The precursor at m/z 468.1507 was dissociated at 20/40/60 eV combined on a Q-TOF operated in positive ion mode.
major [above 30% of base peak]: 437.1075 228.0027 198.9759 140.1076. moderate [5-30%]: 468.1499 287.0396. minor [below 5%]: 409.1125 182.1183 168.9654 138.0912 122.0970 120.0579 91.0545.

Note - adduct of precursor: [M+H]+. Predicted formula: C21H30BrN3O4. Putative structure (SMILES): CNC(=O)CN(Cc1cc(OC)ccc1Br)C(=O)CCC1CCN(C(C)=O)CC1. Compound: 3-(1-acetylpiperidin-4-yl)-N-[(2-bromo-5-methoxyphenyl)methyl]-N-[(methylcarbamoyl)methyl]propanamide.
